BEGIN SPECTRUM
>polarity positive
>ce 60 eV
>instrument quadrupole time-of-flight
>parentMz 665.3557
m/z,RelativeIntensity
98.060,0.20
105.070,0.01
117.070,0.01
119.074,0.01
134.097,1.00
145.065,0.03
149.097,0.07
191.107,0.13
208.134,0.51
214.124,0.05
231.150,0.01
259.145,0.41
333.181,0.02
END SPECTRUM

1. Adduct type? [2M+H]+
2. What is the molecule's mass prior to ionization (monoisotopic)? 332.1736
3. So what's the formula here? C18H24N2O4
4. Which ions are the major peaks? 259.145 C15H19N2O2+, 208.134 C12H18NO2+, 134.097 C9H12N+
5. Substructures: ester, amide, lactam, benzene ring
6. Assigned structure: CCOC(=O)C(Cc1ccc(C)cc1)NC(=O)C1CCCC(=O)N1
